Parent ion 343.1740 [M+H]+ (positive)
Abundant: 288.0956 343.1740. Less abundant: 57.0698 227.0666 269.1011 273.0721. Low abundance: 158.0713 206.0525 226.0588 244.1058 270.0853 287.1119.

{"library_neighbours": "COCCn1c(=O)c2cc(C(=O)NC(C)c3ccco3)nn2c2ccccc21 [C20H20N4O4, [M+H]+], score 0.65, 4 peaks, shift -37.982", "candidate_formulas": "C16H21F3N4O (-0.1 ppm), C18H27FO3S (+0.7 ppm), C15H32Cl2N2S (+1.2 ppm), C11H19FN10O2 (-2.7 ppm); 26 CHNOPSFCl formulas within 5 ppm", "formula": "C16H21F3N4O", "fragments": "269.1011 C12H12F3N4+, 244.1058 C11H13F3N3+, 226.0588 C10H7F3N3+, 206.0525 C10H6F2N3+, 57.0698 C4H9+", "diagnostic_ions": "57.0698 = butyl cation", "rdbe": "7", "smiles": "C(C)(C)CNC(=O)c1cc2nc(C(C)(C)C)cc(C(F)(F)F)n2n1", "instrument": "Orbitrap ID-X, MSn scans merged into one pseudo-MS2", "collision_energy": "stepped or merged NCE 20/40/45/60"}
